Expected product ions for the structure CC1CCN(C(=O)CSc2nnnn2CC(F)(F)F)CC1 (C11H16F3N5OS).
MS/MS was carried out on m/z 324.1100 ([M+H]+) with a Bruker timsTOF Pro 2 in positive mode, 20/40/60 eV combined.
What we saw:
69.070[6] "C5H9+";
83.086[5] "C6H11+";
88.022[6] "C3H6NS+";
98.097[12] "C6H12N+";
126.092[13] "C7H12NO+";
130.069[54] "C6H12NS+";
144.084[3] "C7H14NS+";
172.080[100] "C8H14NOS+";
174.077[6];
324.110[4] "C11H17F3N5OS+"
CCS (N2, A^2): 167.4
